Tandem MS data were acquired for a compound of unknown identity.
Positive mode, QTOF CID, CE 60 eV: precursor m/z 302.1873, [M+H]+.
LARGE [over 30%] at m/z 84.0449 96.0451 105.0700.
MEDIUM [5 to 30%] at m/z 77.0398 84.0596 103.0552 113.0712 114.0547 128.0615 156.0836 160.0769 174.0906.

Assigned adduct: [M+H]+. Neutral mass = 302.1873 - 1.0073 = 301.1800 Da.
Q: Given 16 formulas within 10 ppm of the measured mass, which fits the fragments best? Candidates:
C14H24FN3O3 -0.5 ppm, 91%
C17H23N3O2 +3.3 ppm, 95%
C14H27N3O2S -7.9 ppm, 79%
C10H20FN9O +8.4 ppm, 95%
Equal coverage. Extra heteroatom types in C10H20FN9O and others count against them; C17H23N3O2 stands (+3.3 ppm, RDBE 8).
Consistent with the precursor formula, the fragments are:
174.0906 C11H12NO+, loss of C6H12N2O
128.0615 C10H8+, loss of C7H16N3O2
113.0712 C5H9N2O+, loss of C12H15NO
96.0451 C5H6NO+, loss of C12H18N2O
84.0449 C4H6NO+, loss of C13H18N2O
77.0398 C6H5+, loss of C11H19N3O2; phenyl
Structural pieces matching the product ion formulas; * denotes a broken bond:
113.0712 *NCc1cc(C)on1
96.0451 *Cc1cc(C)on1
84.0449 *c1cc(C)on1
77.0398 *c1cccc(*)c1
In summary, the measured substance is Cc1cccc(C(C)(C)CNC(=O)NCc2cc(C)on2)c1, of composition C17H23N3O2.
